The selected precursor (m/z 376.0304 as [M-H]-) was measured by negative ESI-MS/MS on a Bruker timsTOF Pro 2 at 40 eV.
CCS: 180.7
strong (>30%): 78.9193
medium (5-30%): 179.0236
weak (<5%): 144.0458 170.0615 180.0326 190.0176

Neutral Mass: 377.0375
Formula: C16H16BrN3O3
Smiles: N1(C(=O)Cn2cc(C(=O)O)cn2)CCCC1c1ccccc1Br
Name: 1-{2-[2-(2-bromophenyl)pyrrolidin-1-yl]-2-oxoethyl}-1H-pyrazole-4-carboxylic acid
